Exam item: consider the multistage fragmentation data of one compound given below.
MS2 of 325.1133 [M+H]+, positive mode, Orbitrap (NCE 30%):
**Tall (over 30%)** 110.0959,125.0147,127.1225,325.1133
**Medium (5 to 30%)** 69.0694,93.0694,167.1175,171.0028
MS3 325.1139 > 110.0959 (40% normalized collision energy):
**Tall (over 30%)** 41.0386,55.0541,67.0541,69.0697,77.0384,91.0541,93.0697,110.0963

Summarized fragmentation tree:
C16H22ClN2OS+ -(C9H10ClNOS)-> C7H12N+
What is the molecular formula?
C16H21ClN2OS
Propose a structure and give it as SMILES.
c1cccc(Cl)c1CSCC(=O)NN=C1CCCCCC1
Common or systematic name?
(2-Chloro-benzylsulfanyl)-acetic acid cycloheptylidene-hydrazide
